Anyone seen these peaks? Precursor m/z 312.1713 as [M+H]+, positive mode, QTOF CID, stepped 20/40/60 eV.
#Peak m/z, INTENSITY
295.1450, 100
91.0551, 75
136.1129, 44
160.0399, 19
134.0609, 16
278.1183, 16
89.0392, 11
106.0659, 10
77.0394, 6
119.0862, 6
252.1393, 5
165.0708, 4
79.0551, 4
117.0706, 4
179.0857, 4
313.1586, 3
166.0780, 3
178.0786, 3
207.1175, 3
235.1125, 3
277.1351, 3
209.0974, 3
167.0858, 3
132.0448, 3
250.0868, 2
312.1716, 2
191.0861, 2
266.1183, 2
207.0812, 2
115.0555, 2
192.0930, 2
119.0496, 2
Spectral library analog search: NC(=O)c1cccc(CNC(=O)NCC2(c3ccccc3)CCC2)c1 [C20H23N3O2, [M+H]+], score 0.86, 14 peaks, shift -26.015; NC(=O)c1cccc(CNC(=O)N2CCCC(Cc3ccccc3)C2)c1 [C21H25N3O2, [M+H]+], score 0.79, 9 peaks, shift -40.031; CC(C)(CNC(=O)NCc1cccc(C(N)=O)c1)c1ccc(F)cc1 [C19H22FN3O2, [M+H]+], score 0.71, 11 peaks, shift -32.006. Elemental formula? C18H21N3O2. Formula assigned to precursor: C18H22N3O2+. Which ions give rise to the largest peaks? 295.1450 C18H19N2O2+; 160.0399 C9H6NO2+; 136.1129 C9H14N+; 134.0609 C8H8NO+; 91.0551 C7H7+. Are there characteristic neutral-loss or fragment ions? 91.0551 = benzyl/tropylium; 77.0394 = phenyl. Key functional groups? amide; urea; benzene ring. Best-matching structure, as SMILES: NC(=O)c1cccc(CNC(=O)NCCCc2ccccc2)c1.
